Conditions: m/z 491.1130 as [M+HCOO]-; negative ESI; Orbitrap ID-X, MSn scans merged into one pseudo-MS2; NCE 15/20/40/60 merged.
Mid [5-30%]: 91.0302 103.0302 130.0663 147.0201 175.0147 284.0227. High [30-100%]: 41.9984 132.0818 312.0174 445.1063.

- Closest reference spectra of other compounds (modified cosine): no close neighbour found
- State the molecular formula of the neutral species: C24H19ClN4O3
- Annotate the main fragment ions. 445.1063 C24H18ClN4O3-, 312.0174 C15H7ClN3O3-, 132.0818 C9H10N-, 103.0302 C6H3N2-, 41.9984 CNO-
- Which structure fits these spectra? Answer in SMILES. c1(-c2noc(-c3cccn(CC(=O)N4CCCc5ccccc54)c3=O)n2)ccc(Cl)cc1
